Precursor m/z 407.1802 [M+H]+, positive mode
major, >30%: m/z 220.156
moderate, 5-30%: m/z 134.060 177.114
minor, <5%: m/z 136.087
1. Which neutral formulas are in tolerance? C19H21F3N6O (+0.1 ppm), C21H25ClF2N4 (-1.6 ppm), C24H26N2O2S (+3.5 ppm), C13H26N8O5S (-4.3 ppm); 68 CHNOPSFCl formulas within 5 ppm
2. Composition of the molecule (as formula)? C19H21F3N6O
3. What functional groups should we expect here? urea; benzene ring; piperazine; trifluoromethyl
4. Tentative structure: c1cc(C(F)(F)F)ccc1NC(=O)N1CCN(C2=CC3=NCC(C)N3C=N2)CC1
5. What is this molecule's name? 4-{3-METHYL-2H,3H-IMIDAZO[1,2-C]PYRIMIDIN-7-YL}-N-[4-(TRIFLUOROMETHYL)PHENYL]PIPERAZINE-1-CARBOXAMIDE
6. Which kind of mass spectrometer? Orbitrap ID-X
7. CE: NCE 60
